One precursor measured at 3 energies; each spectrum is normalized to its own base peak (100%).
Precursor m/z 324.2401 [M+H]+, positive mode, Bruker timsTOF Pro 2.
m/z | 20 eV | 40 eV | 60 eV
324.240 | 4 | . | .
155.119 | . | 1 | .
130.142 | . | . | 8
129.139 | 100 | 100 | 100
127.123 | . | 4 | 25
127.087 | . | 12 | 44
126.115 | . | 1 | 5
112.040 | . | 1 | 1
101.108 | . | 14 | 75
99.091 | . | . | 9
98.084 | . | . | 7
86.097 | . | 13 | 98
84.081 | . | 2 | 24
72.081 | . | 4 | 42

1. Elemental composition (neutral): C16H29N5O2
2. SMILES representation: CCN1CCCN(C(=O)NCCCc2nc(C(C)C)no2)CC1
